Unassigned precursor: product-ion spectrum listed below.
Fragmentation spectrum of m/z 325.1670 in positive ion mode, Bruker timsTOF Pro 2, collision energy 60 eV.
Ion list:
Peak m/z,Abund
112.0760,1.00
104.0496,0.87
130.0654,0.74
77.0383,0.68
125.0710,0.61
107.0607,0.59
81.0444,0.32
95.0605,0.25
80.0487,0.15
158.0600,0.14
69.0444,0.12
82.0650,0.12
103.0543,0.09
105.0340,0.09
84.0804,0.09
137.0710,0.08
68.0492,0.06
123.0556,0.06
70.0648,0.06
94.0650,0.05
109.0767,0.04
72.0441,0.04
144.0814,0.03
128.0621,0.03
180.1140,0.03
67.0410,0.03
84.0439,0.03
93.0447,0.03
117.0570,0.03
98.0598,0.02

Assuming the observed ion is [M+H]+, M is 325.1670 - 1.0073 = 324.1597 Da.
There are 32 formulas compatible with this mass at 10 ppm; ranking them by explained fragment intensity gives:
C15H21FN4O3 -0.1 ppm, 97%
C16H25N2O3P -1.7 ppm, 97%
C18H20N4O2 +3.4 ppm, 97%
Tied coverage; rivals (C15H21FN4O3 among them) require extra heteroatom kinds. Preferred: C18H20N4O2, +3.4 ppm, RDBE 11.
Fragment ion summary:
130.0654 C9H8N+, loss of C9H13N3O2
125.0710 C6H9N2O+, loss of C12H12N2O
112.0760 C6H10NO+, loss of C12H11N3O
107.0607 C6H7N2+, loss of C12H14N2O2
77.0383 C6H5+, loss of C12H16N4O2; phenyl
Annotated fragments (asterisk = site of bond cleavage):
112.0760 *CC1CN(C*)CCO1
107.0607 *CC(*)Cn1cccn1
77.0383 *c1ccccc1
Best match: c1ccc(-c2cc(CN3CCOC(Cn4cccn4)C3)on2)cc1 [C18H20N4O2]
